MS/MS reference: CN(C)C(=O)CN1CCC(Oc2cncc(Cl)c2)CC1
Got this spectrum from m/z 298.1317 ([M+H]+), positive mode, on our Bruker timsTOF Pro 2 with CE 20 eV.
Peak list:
> 30 %: 96.081 [C6H10N+]; 169.134 [C9H17N2O+]; 225.080 [C11H14ClN2O+]; 298.132 [C14H21ClN3O2+]
≤ 5 %: 115.087 [C5H11N2O+]; 182.037 [C9H9ClNO+]
Collision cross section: 176.9
